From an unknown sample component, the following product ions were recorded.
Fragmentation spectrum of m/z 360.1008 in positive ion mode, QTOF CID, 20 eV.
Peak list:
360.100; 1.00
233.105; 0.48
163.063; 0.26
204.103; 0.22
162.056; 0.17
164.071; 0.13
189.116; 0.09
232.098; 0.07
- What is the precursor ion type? [M+H]+
- Which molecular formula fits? C19H18ClNO4
- Anyone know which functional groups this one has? ester; lactam; benzene ring; aryl chloride
- What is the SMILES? C1CC(=O)Nc2ccc(OC(=O)C(C)(C)Oc3ccc(Cl)cc3)cc21
